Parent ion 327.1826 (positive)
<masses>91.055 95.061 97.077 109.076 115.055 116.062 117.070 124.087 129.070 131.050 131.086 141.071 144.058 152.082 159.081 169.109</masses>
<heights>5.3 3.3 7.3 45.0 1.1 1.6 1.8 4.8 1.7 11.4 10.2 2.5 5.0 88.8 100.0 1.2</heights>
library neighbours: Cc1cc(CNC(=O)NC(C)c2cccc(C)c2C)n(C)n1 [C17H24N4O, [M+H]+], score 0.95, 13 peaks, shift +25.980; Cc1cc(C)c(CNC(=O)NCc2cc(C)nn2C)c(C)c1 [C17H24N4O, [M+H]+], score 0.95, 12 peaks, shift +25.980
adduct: [M+H]+
candidate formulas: C12H28Cl2N6 (+0.2 ppm), C10H24ClFN8O (+2.3 ppm), C18H22N4O2 (+3.2 ppm), C13H23ClN8 (+5.8 ppm); 32 CHNOPSFCl formulas within 10 ppm
formula: C18H22N4O2
smiles: Cc1cc(CNC(=O)NC(C)c2oc3ccccc3c2C)n(C)n1
instrument: Bruker timsTOF Pro 2
collision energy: 40 eV
ccs: 172.4
